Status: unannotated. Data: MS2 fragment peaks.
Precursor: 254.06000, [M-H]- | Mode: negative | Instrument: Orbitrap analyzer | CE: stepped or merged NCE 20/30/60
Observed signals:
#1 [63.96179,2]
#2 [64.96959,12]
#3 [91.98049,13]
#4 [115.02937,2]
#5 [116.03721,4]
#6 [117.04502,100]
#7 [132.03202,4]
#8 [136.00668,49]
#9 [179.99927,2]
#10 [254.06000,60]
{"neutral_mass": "255.0678", "precursor_ion": "C10H12N3O3S-", "fragments": "136.00668 C3H6NO3S-; 117.04502 C7H5N2-; 116.03721 C7H4N2-; 91.98049 CH2NO2S-; 64.96959 HO2S-", "formula": "C10H13N3O3S", "rdbe": "6", "groups": "alcohol, sulfonamide, pyridine", "smiles": "O=S(=O)(NCC(C)O)c1c[nH]c2ncccc12"}
